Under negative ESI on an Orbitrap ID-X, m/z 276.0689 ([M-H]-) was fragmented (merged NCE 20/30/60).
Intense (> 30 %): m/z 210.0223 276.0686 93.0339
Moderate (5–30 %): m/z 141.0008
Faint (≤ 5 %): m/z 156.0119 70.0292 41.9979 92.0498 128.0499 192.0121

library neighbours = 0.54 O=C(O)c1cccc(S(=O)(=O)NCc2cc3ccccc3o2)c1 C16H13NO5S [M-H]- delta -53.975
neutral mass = 277.0773
candidate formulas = C15H8FN5 (-0.7 ppm), C7H12FN7O2S (+1.6 ppm), C6H14ClF2N5O3 (+3.1 ppm), C12H17F2NS2 (-3.1 ppm), C14H15NO3S (-3.9 ppm); 17 CHNOPSFCl formulas within 5 ppm
formula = C14H15NO3S
fragments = 210.0223 C9H8NO3S-; 141.0008 C6H5O2S-; 93.0339 C6H5O-
diagnostic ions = 41.9979 = cyanate
smiles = O=C(NS(=O)(=O)c1ccccc1)C1CC2C=CC1C2
